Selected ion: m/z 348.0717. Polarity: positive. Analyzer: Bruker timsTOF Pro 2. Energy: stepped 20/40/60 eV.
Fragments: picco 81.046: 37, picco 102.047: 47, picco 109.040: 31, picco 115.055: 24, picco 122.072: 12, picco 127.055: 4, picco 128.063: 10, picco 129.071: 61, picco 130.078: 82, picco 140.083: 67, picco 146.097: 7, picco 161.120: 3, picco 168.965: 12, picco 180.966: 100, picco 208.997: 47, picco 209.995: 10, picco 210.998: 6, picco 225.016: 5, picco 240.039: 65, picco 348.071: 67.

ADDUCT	[M+H]+
FORMULA	C16H18BrN3O
GROUPS	amide, benzene ring, pyrazole, aryl bromide
NAME	N-{[1-(4-bromophenyl)cyclopropyl]methyl}-N-methyl-2-(1H-pyrazol-5-yl)acetamide
SMILES	CN(CC1(c2ccc(Br)cc2)CC1)C(=O)Cc1ccn[nH]1
